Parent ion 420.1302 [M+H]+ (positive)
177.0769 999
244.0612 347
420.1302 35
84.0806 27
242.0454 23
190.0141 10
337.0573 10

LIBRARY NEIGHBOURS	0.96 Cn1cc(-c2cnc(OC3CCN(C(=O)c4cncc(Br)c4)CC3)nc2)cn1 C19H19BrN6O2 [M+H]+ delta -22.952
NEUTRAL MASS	419.1239
CANDIDATE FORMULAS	C16H20F3N5O3S (-2.3 ppm), C16H26ClF3NO4P (-2.6 ppm), C10H20ClF2N9O5 (-3.5 ppm), C14H22FN7O3S2 (+4.7 ppm); 92 CHNOPSFCl formulas within 5 ppm
FORMULA	C16H20F3N5O3S
PRECURSOR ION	C16H21F3N5O3S+
FRAGMENTS	244.0612 C8H13F3NO2S+, 177.0769 C8H9N4O+
DIAGNOSTIC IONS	84.0806 = tetrahydropyridinium (piperidine type)
GROUPS	sulfonamide, piperidine, pyrazole, pyrimidine, trifluoromethyl
SMILES	Cn1cc(-c2cnc(OC3CCN(S(=O)(=O)CCC(F)(F)F)CC3)nc2)cn1
INSTRUMENT	Orbitrap ID-X
COLLISION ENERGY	NCE 20
